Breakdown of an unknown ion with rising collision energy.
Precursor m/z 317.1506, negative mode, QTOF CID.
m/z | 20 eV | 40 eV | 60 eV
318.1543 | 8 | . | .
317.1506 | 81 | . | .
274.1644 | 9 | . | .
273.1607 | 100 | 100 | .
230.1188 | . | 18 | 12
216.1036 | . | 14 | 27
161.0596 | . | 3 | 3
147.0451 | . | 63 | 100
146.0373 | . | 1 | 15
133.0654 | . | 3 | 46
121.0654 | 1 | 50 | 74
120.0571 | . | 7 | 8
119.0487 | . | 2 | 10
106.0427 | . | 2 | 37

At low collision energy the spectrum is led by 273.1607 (C16H21N2O2-); at high energy, 147.0451 (C9H7O2-) takes over.
Which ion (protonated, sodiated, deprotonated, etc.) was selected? [M-H]-. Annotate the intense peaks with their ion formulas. 273.1607 C16H21N2O2-, 230.1188 C14H16NO2-, 216.1036 C13H14NO2-, 147.0451 C9H7O2-, 146.0373 C9H6O2-, 133.0654 C9H9O-, 121.0654 C8H9O-, 119.0487 C8H7O-. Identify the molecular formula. C17H22N2O4. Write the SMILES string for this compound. Cc1ccc(CC(=O)N2CCC(CN3CCOC3=O)C2)cc1O. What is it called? 3-({1-[2-(3-hydroxy-4-methylphenyl)acetyl]pyrrolidin-3-yl}methyl)-1,3-oxazolidin-2-one.
